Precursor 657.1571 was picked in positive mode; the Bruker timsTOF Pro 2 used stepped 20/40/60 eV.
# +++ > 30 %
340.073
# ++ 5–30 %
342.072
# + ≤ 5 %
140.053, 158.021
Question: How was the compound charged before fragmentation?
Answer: [2M+Na]+
Question: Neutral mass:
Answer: 317.0834
Question: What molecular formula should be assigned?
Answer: C15H15N3O3S
Question: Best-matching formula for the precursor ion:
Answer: C30H30N6NaO6S2+
Question: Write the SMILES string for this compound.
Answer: CCC(C)(NC(=O)c1cc(-c2ccco2)on1)c1nccs1
Question: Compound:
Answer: 5-(furan-2-yl)-N-[2-(1,3-thiazol-2-yl)butan-2-yl]-1,2-oxazole-3-carboxamide
